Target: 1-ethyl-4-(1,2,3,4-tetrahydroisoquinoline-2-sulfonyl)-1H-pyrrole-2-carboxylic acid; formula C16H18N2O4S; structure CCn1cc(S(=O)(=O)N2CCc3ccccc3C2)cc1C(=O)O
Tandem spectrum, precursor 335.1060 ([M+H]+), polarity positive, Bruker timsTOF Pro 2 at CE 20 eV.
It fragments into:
               mz RelativeIntensity
         132.0812                23
         154.0504                 5
         202.0176               100
         335.1066                39
